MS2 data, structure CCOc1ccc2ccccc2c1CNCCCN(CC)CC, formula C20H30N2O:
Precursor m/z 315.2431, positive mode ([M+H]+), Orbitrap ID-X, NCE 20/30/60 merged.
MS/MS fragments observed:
strong (>30%): 185.0961 157.0645 129.0695
medium (5-30%): 141.0696 142.0775 157.1010 315.2434
weak (<5%): 170.0726 128.0618 167.0854
